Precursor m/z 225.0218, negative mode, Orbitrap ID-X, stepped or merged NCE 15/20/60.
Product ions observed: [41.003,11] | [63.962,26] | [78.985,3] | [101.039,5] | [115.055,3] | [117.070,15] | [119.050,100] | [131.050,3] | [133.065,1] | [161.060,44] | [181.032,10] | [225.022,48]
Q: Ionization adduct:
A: [M-H]-
Q: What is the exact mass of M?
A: 226.0300
Q: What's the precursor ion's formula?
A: C10H9O4S-
Q: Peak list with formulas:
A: 181.032 C9H9O2S-; 161.060 C10H9O2-; 119.050 C8H7O-; 117.070 C9H9-; 101.039 C8H5-; 63.962 O2S-; 41.003 C2HO-
Q: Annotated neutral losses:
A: CO2 (carbon dioxide) to 181.032, O2S (sulfur dioxide) to 161.060
Q: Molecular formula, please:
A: C10H10O4S
Q: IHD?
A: 6
Q: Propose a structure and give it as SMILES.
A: O=S1(=O)CC(CC(=O)O)c2ccccc21
